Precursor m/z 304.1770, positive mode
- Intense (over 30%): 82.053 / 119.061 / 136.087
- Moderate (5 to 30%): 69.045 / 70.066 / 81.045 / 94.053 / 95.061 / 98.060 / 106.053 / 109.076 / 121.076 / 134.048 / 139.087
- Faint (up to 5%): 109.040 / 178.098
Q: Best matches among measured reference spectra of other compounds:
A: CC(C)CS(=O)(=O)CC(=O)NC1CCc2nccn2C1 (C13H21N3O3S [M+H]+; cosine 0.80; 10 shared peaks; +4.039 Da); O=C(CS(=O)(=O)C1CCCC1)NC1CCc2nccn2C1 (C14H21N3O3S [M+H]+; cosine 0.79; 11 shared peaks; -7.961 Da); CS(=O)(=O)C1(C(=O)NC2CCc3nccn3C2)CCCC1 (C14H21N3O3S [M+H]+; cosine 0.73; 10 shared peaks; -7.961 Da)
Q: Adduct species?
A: [M+H]+
Q: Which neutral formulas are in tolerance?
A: C15H21N5O2 (+0.7 ppm), C15H29NOS2 (+2.2 ppm), C10H24F3N5S (-2.4 ppm); 14 CHNOPSFCl formulas within 10 ppm
Q: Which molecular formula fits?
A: C15H21N5O2
Q: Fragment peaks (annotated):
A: 136.087 C7H10N3+; 121.076 C7H9N2+; 119.061 C7H7N2+; 95.061 C5H7N2+; 82.053 C4H6N2+
Q: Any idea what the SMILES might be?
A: C1(c2ncc[nH]2)CCCN1C(=O)COc1c(C)nn(C)c1C
Q: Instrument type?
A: Bruker timsTOF Pro 2
Q: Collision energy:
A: 40 eV
Q: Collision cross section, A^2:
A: 165.7
